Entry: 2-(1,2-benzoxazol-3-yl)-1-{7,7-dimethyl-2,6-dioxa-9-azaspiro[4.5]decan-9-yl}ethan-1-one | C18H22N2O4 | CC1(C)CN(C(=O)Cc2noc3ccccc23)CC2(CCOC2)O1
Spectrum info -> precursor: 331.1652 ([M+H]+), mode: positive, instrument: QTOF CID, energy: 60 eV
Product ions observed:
77.0397 | 98 "C6H5+" / 83.0505 | 48 "C5H7O+" / 84.0822 | 20 "C5H10N+" / 102.0347 | 47 "C7H4N+" / 104.0505 | 55 "C7H6N+" / 105.0346 | 19 / 130.0408 | 10 / 132.0452 | 100 "C8H6NO+"
Ion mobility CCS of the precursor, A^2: 177.9
